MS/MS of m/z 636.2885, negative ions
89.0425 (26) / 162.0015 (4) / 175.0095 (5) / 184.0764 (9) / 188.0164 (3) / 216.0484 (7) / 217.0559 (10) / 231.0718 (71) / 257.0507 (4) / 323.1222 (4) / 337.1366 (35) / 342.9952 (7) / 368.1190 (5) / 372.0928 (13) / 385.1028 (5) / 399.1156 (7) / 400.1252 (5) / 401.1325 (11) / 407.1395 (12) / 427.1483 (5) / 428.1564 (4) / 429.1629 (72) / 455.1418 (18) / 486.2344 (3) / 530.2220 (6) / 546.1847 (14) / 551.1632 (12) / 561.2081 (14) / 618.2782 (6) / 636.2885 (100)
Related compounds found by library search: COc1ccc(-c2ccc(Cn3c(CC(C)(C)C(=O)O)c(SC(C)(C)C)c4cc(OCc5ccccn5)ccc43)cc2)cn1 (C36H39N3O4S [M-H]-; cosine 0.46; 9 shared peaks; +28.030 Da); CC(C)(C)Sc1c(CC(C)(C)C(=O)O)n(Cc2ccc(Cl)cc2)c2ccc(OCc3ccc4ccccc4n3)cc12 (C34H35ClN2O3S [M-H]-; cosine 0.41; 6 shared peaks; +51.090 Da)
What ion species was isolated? [M-H]-
What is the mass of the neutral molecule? 637.2974
Formulas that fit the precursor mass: C29H46ClF2N3O8 (+2.6 ppm), C38H43N3O4S (-2.6 ppm), C36H39F4N3O3 (+4.7 ppm); 264 CHNOPSFCl formulas within 5 ppm
What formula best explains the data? C38H43N3O4S
Main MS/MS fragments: 618.2782 C38H40N3O3S-, 546.1847 C33H28N3O3S-, 429.1629 C26H25N2O2S-, 337.1366 C20H21N2OS-, 89.0425 C4H9S-
What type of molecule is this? Phenylpyridines
Structure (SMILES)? O(Cc1ccc(C)cn1)c1ccc2c(c1)c(SC(C)(C)C)c(CC(C)(C)C(=O)O)n2Cc1ccc(-c2ccc(OCC)nc2)cc1
Can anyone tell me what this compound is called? Fiboflapon
Which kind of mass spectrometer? Orbitrap ID-X
Energy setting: merged NCE 20/30/60
